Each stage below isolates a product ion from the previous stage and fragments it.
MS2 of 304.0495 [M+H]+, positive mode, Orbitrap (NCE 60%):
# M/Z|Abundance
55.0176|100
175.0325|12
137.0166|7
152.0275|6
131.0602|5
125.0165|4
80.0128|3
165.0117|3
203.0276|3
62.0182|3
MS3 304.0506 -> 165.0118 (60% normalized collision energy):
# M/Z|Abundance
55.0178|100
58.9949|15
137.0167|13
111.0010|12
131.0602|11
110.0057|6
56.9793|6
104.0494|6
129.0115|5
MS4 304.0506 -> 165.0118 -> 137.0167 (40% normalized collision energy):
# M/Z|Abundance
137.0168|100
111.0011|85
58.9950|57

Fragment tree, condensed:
C12H10N5O3S+ -(C5H5N3O2)-> C7H5N2OS+ -(CO)-> C6H5N2S+
Give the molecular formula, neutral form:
C12H9N5O3S
Give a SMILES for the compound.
NC(=O)c1ccc(=O)n(Cc2cc(=O)n3ccsc3n2)n1
